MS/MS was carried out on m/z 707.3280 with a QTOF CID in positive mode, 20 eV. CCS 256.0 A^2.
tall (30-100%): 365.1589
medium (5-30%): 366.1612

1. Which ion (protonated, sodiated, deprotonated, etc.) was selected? [2M+Na]+
2. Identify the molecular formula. C18H22N4O3
3. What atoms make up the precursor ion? C36H44N8NaO6+
